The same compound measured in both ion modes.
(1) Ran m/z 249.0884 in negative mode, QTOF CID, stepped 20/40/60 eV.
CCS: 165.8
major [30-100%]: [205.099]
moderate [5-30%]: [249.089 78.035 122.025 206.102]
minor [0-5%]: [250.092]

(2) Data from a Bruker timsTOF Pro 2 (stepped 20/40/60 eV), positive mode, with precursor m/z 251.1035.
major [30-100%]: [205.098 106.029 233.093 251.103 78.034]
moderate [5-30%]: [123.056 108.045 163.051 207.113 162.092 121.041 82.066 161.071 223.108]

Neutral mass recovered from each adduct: 250.0957 from 249.0884 as [M-H]-, 250.0962 from 251.1035 as [M+H]+.
{"formula": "C12H14N2O4", "fragments": "from the [M-H]- precursor, 205.099 C11H13N2O2-, 122.025 C6H4NO2-, 78.035 C5H4N-", "smiles": "O=C(NCC1CCCO1)c1ccnc(C(=O)O)c1"}
